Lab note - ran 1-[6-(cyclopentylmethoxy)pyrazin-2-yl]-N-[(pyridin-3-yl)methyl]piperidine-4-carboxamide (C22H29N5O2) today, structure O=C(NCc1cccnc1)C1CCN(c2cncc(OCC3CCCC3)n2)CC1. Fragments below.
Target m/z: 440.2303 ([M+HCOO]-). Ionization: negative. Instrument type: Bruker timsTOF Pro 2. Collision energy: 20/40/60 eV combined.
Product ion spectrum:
394.2255 100 "C22H28N5O2-"
192.1147 44 "C10H14N3O-"
109.0282 16
201.1028 9 "C12H13N2O-"
260.1768 8 "C15H22N3O-"
110.0364 5 "C4H4N3O-"
122.0365 3 "C5H4N3O-"
